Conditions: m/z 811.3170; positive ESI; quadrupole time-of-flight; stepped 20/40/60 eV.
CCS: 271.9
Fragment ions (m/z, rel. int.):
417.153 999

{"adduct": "[2M+Na]+", "neutral_mass": "394.1641", "formula": "C21H22N4O4"}
